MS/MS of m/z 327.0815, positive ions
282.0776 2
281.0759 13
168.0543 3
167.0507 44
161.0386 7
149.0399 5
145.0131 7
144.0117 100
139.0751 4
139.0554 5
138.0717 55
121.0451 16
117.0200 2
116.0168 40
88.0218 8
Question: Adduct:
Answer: [M+H]+
Question: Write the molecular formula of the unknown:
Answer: C14H15FN2O4S
Question: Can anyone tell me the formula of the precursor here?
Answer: C14H16FN2O4S+
Question: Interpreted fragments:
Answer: 167.0507 C9H8FO2+, 144.0117 C5H6NO2S+, 138.0717 C8H9FN+, 121.0451 C8H6F+, 116.0168 C4H6NOS+
Question: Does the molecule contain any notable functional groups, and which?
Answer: carboxylic acid, amide, lactam, thioether, benzene ring, aryl fluoride
Question: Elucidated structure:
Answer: CC(NC(=O)CN1CSCC1=O)(C(=O)O)c1ccc(F)cc1
Question: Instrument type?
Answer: Bruker timsTOF Pro 2
Question: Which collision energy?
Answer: 20 eV
Question: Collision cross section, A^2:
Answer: 173.8
